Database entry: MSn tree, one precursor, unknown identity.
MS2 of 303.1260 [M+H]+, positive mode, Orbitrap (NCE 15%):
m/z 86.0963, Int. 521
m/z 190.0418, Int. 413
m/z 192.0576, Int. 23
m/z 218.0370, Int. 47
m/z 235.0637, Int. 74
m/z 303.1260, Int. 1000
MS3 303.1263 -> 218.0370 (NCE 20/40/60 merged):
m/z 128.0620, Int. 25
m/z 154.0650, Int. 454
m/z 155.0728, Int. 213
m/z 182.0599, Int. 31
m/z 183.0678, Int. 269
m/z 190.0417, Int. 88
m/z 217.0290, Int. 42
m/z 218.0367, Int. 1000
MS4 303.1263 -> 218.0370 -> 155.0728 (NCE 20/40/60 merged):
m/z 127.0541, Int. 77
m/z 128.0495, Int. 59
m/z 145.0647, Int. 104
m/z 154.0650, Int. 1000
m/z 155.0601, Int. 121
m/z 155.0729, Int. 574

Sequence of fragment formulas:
C17H20ClN2O+ -(C5H11N)-> C12H9ClNO+ -(CClO)-> C11H9N+
Molecular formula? C17H19ClN2O
What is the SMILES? O=C(Cc1cccn1-c1ccc(Cl)cc1)NC1CCCC1
